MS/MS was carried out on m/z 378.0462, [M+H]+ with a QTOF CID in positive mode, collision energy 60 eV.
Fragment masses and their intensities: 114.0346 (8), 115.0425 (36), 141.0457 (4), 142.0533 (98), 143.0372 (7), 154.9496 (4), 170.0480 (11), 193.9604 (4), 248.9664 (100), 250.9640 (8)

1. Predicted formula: C16H16BrN3O3
2. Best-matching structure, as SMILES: c1(Br)cccc(-n2ccc(C(=O)N3CCCC(C(=O)O)C3)n2)c1
